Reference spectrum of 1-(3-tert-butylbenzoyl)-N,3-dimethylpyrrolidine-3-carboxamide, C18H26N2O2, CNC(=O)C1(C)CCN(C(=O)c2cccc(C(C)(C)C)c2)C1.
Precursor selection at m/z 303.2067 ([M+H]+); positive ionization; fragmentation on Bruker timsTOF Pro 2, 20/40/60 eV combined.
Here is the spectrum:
|peak_mz|relative abundance [%]|
|:---|:---|
|303.2076|37|
|161.0969|100|
|133.1017|19|
|131.0861|3|
|125.1079|11|
|118.0778|4|
|117.0701|3|
|115.0547|3|
|105.0702|24|
|91.0543|21|
|79.0541|3|
|77.0386|4|
Ion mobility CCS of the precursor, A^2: 178.4
